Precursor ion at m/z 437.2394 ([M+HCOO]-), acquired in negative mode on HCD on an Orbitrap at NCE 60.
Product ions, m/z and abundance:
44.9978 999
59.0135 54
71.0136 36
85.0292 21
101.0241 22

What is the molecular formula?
C19H36O8
Which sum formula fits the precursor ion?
C20H37O10-
Fragment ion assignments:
71.0136 C3H3O2-; 59.0135 C2H3O2-; 44.9978 CHO2-
Key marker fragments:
59.0135 = acetate or sugar cross-ring ion
Please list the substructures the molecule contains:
alcohol, glycoside
Molecular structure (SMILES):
CC(O)CCC1C(COC2OC(CO)C(O)C(O)C2O)CC(O)CC1(C)C
What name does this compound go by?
(5-Hydroxy-2-(3-hydroxybutyl)-3,3-dimethylcyclohexyl)methyl beta-D-glucopyranoside
